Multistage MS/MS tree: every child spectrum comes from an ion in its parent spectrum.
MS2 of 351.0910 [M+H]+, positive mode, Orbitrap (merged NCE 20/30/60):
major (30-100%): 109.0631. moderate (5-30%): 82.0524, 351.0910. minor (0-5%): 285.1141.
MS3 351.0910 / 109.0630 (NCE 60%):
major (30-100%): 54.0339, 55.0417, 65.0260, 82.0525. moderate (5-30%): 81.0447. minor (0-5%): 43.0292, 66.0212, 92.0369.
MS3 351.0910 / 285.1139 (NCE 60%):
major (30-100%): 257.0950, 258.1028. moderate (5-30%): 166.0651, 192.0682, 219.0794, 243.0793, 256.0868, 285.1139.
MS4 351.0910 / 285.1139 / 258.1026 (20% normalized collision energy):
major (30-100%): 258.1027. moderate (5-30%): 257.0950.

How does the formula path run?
C18H15N4O2S+, minus C13H8NO2S gives C5H7N3+
FORMULA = C18H14N4O2S
SMILES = N#Cc1ccc(-c2ccc(S(=O)(=O)Nc3cccc(N)n3)cc2)cc1
